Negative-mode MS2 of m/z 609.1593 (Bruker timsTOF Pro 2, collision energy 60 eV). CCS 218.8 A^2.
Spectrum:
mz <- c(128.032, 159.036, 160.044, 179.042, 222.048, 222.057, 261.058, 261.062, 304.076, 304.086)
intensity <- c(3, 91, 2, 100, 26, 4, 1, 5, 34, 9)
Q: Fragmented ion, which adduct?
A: [2M-H]-
Q: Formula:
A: C12H9F2N7O
Q: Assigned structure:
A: O=C(NCc1nnn[nH]1)c1ccn(-c2ccc(F)cc2F)n1
